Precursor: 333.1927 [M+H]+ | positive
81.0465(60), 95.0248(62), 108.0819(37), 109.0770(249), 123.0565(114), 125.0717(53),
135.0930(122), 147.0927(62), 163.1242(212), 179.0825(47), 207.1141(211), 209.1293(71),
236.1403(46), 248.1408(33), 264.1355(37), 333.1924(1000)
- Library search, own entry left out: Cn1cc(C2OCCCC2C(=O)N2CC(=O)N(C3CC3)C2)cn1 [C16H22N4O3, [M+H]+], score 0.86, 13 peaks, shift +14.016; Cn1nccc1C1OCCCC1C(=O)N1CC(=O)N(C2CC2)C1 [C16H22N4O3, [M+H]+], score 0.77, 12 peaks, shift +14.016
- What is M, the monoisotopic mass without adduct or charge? 332.1848
- Candidate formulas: C17H24N4O3 (+1.8 ppm), C17H32O2S2 (+3.2 ppm), C15H21FN8 (-5.7 ppm), C16H28O7 (+5.8 ppm), C13H20N10O (+9.8 ppm); 26 CHNOPSFCl formulas within 10 ppm
- What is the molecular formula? C17H24N4O3
- RDBE: 8
- Annotated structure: CCn1cc(C2OCCCC2C(=O)N2CC(=O)N(C3CC3)C2)cn1
- Which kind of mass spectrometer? Bruker timsTOF Pro 2
- CE: stepped 20/40/60 eV
- CCS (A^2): 181.2
